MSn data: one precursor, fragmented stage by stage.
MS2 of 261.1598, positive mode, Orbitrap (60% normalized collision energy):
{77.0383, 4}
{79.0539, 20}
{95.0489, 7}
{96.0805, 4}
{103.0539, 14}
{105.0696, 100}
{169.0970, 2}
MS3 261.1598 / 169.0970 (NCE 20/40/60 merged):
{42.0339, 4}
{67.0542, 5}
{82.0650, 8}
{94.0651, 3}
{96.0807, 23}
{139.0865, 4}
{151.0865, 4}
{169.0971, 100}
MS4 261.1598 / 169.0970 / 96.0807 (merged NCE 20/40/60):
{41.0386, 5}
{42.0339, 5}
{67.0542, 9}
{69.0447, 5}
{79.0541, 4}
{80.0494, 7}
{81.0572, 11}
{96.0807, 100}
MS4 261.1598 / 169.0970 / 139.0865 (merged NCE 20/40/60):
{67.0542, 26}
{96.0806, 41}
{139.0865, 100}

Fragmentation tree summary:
C15H21N2O2+, minus C7H8 gives C8H13N2O2+, minus C2H3NO2 gives C6H10N+
C15H21N2O2+, minus C7H8 gives C8H13N2O2+, minus CH2O gives C7H11N2O+
1. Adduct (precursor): [M+H]+
2. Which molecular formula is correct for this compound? C15H20N2O2
3. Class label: Organoheterocyclic compounds / Azaspirodecane derivatives
4. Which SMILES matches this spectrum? O=C1NCC2(CCN(CCc3ccccc3)CC2)O1
5. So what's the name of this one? fenspiride
